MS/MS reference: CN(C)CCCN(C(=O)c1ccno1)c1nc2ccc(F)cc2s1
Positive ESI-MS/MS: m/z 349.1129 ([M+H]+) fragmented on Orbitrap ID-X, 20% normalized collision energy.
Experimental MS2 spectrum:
349.1127 999 C16H18FN4O2S+
304.0552 780 C14H11FN3O2S+
84.0803 149 C5H10N+
86.0959 72 C5H12N+
237.0125 72
276.0602 58 C13H11FN3OS+
219.0026 51 C10H4FN2OS+
113.1068 32 C6H13N2+
129.1018 22 C6H13N2O+
